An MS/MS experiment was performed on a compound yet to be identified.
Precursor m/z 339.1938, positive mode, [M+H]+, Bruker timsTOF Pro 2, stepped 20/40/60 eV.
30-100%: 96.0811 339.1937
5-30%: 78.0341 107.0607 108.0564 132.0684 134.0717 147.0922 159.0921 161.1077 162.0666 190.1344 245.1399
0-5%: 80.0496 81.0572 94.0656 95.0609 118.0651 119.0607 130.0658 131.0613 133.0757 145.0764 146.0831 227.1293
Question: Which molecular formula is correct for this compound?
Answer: C18H22N6O
Question: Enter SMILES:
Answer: n1(C)cc(-c2cc(CN3CCC(CNc4ccccn4)C3)on2)cn1
